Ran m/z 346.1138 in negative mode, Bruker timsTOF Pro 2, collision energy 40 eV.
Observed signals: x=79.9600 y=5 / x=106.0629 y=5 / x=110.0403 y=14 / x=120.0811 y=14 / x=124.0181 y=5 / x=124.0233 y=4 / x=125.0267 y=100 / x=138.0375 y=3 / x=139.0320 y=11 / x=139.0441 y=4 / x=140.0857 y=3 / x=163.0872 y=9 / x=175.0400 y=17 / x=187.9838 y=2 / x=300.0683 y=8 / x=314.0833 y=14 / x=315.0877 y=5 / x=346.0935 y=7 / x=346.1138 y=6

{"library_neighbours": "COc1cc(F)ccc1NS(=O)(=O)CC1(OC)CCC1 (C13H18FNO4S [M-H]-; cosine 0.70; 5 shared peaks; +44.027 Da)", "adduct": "[M-H]-", "neutral_mass": "347.1203", "formula": "C15H22FNO5S", "smiles": "COc1cc(F)ccc1NS(=O)(=O)CC(OC)C1CCOCC1"}
